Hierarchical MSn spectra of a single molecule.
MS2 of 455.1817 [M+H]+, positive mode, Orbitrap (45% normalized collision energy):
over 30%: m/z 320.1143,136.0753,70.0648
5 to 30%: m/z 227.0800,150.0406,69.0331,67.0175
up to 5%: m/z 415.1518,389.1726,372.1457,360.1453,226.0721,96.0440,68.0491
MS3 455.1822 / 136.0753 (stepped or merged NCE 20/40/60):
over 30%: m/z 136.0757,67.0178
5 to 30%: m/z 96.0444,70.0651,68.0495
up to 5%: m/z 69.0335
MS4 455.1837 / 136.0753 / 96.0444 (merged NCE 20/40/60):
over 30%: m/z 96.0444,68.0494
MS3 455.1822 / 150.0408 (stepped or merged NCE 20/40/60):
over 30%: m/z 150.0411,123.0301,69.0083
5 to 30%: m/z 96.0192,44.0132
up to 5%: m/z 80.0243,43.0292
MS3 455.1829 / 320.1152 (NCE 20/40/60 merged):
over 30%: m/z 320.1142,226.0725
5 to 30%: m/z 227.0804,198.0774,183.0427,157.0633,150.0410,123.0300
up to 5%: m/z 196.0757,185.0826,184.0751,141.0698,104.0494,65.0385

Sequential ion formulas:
C25H23N6O3+, minus C17H13N5O2 gives C8H10NO+, minus C3H4 gives C5H6NO+
C25H23N6O3+, minus C20H19NO2 gives C5H4N5O+
C25H23N6O3+, minus C8H9NO gives C17H14N5O2+
Q: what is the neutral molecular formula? C25H22N6O3
Compound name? Tirabrutinib
Connectivity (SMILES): c1(=O)n(-c2ccc(Oc3ccccc3)cc2)c2c(N)ncnc2n1C1CCN(C(=O)C#CC)C1
